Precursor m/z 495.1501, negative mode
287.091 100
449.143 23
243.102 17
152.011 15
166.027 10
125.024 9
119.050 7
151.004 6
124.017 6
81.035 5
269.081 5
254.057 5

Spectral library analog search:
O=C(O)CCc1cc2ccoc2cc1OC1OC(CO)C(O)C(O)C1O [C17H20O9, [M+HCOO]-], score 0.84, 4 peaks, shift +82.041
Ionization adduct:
[M+HCOO]-
What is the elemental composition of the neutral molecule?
C22H26O10
Functional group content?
ketone; phenol; alcohol; methoxy; glycoside; benzene ring
Identify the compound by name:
Asebotin
Propose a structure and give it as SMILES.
COc1cc(O)c(C(=O)CCc2ccc(O)cc2)c(OC2OC(CO)C(O)C(O)C2O)c1
MS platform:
Orbitrap ID-X, MSn scans merged into one pseudo-MS2
Energy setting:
merged NCE 15/20/40/60
